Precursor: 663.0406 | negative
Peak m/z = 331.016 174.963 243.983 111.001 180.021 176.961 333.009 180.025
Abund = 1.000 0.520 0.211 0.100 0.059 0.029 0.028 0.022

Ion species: [2M-H]-. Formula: C12H13ClN2O5S. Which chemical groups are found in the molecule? carboxylic acid, lactam, sulfonamide, benzene ring, aryl chloride. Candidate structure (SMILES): CC1C(=O)N(C)CN1S(=O)(=O)c1ccc(C(=O)O)cc1Cl. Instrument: Bruker timsTOF Pro 2. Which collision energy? stepped 20/40/60 eV. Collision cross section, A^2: 229.1.
